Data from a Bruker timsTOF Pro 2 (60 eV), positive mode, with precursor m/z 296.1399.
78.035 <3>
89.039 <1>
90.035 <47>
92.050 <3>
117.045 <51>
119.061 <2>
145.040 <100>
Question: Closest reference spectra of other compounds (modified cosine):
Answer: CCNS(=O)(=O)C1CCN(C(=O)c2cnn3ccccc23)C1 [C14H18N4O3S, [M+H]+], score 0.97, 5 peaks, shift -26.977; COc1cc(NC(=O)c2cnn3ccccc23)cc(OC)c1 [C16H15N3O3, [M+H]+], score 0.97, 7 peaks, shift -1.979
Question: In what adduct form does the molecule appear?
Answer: [M+H]+
Question: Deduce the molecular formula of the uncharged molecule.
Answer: C17H17N3O2
Question: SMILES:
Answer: COc1c(C)ccc(NC(=O)c2cnn3ccccc23)c1C
